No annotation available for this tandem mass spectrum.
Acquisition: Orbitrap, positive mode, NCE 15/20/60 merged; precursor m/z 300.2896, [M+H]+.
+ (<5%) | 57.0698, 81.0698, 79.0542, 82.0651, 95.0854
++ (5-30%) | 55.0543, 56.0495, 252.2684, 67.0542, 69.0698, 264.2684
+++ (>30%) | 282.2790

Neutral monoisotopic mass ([M+H]+): 300.2896 - 1.0073 = 299.2823 Da
Formula: C18H37NO2 | error -0.4 ppm | RDBE 1 | only hit within 5 ppm
Sub-formulas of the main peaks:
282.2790 C18H36NO+, loss of water (H2O)
252.2684 C17H34N+, loss of CH4O2
67.0542 C5H7+, loss of C13H31NO2
56.0495 C3H6N+, loss of C15H32O2
55.0543 C4H7+, loss of C14H31NO2
Substructure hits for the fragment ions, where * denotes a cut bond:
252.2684 *C(N)C(*)C=CCCCCCCCCCCCCC
67.0542 *C=CCCC*
55.0543 *CCCC
State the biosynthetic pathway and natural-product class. Fatty acids / Sphingolipids / Sphingoid bases
Identification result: sphingosine (C18H37NO2) with SMILES CCCCCCCCCCCCCC=CC(O)C(N)CO.
Alternative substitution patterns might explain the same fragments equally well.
